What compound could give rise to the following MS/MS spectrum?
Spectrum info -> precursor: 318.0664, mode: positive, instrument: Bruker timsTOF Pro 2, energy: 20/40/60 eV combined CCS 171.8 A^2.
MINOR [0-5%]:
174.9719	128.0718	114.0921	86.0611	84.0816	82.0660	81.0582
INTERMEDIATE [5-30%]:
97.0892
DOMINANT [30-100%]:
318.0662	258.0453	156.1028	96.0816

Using [M+H]+, the arithmetic 318.0664 - 1.0073 gives 317.0591 Da for M.
Elemental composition C14H17Cl2NO3 (+1.8 ppm, RDBE 6), picked from 67 formulas within 10 ppm.
Product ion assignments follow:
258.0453 C12H14Cl2NO+, loss of acetic acid (C2H4O2)
156.1028 C8H14NO2+, loss of C6H4Cl2O
128.0718 C6H10NO2+, loss of C8H8Cl2O
97.0892 C6H11N+, loss of C8H7Cl2O3
96.0816 C6H10N+, loss of C8H8Cl2O3
Fragment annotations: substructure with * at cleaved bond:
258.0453 *CN1CCCC(Oc2ccc(Cl)c(Cl)c2)C1
156.1028 *C1CCCN(CCC(=O)O)C1
97.0892 *CN1CCCC(*)C1
96.0816 *CN1CCCC(*)C1
Conclusion: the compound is O=C(O)CCN1CCCC(Oc2ccc(Cl)c(Cl)c2)C1, formula C14H17Cl2NO3.
